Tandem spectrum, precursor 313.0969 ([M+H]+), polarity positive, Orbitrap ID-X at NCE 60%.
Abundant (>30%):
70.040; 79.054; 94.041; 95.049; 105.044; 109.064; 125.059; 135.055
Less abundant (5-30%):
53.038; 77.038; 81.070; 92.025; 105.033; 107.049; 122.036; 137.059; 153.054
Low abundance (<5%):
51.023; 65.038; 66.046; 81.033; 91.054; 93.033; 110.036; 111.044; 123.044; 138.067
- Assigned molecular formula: C12H16N4O4S
- Top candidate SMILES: N(CCn1cncn1)S(=O)(=O)c1ccc(OC)c(OC)c1
